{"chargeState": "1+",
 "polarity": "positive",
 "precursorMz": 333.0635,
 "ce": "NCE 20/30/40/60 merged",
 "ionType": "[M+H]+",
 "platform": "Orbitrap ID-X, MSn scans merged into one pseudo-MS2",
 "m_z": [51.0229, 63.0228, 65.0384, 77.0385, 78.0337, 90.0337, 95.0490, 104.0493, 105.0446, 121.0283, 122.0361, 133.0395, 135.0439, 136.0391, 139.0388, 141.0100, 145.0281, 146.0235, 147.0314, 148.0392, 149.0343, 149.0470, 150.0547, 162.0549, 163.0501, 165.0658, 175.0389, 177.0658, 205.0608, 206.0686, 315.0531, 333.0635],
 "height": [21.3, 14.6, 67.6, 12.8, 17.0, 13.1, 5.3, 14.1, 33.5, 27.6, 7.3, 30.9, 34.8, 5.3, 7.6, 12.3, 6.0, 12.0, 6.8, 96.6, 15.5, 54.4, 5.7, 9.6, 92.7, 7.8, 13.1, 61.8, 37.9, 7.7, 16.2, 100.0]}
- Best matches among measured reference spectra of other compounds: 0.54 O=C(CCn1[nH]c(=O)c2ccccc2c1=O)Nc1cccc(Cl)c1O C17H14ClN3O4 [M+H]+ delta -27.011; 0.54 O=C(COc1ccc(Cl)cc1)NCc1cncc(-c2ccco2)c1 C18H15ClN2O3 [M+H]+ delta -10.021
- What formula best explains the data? C16H13ClN2O4
- Precursor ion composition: C16H14ClN2O4+
- DBE: 11
- Top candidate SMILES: O=C(COc1cccc(Cl)c1)NN=Cc1ccc2c(c1)OCO2
